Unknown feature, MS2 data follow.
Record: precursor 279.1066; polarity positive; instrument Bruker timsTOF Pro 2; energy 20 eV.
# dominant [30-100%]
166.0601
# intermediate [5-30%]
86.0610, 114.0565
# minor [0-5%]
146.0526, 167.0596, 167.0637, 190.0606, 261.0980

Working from [M+H]+: M = 279.1066 - 1.0073 = 278.0993 Da.
Of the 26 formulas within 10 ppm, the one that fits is C10H13F3N4O2 (+0.9 ppm, RDBE 5).
Diagnostic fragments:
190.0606 C9H8N3O2+, loss of CH6F3N
114.0565 C5H8NO2+, loss of C5H6F3N3
86.0610 C4H8NO+, loss of C6H6F3N3O
Bond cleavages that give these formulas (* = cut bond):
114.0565 *C(=O)C(C)NC(C)=O
86.0610 *C(C)NC(C)=O
This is 2-acetamido-N-[1-methyl-5-(trifluoromethyl)-1H-pyrazol-3-yl]propanamide (C10H13F3N4O2): c1(C(F)(F)F)cc(NC(=O)C(C)NC(C)=O)nn1C
